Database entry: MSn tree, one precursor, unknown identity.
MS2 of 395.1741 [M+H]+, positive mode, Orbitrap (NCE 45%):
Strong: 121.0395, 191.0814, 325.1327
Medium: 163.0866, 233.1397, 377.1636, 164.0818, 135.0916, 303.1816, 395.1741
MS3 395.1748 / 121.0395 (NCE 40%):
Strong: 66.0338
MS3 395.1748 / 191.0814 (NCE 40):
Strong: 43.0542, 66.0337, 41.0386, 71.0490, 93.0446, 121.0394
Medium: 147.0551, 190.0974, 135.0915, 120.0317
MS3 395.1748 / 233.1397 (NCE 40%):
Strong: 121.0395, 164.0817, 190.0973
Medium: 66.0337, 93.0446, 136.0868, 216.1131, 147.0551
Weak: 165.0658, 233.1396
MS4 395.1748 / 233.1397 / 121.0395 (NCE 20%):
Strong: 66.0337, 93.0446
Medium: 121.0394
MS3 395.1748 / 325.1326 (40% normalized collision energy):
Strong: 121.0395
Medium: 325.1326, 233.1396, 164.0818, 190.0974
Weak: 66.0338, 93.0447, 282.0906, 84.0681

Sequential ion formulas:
C18H27N4O4S+, minus C12H22N2O3S gives C6H5N2O+
C18H27N4O4S+, minus C8H16N2O2S gives C10H11N2O2+
C18H27N4O4S+, minus C6H10O3S gives C12H17N4O+, minus C6H12N2 gives C6H5N2O+
C18H27N4O4S+, minus C4H6O gives C14H21N4O3S+
FORMULA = C18H26N4O4S
SMILES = CC(C)C(=O)Nc1cc(C(=O)N2CCN(C3CCS(=O)(=O)C3)CC2)ccn1
